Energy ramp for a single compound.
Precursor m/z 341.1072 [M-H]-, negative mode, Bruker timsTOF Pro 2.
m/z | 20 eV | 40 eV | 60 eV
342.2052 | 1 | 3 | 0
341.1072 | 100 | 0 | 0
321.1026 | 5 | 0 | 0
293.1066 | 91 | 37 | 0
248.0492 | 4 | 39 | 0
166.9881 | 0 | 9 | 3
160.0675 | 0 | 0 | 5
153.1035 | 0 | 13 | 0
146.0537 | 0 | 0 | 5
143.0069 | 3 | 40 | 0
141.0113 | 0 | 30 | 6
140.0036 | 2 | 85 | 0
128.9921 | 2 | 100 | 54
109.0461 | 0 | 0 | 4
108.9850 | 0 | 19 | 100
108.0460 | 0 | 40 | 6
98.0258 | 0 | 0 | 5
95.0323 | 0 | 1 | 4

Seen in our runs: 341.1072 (C16H19ClFN2O3-) tops the low-energy scan, 108.9850 (C6H2Cl-) tops the high-energy scan.
{"fragments": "293.1066 C15H18ClN2O2-; 153.1035 C8H13N2O-; 143.0069 C7H5ClF-; 128.9921 C6H3ClF-; 108.9850 C6H2Cl-; 108.0460 C6H6NO-", "formula": "C16H20ClFN2O3", "smiles": "CN(C)C(=O)C1CCC(C(=O)O)N(Cc2ccc(Cl)cc2F)C1"}
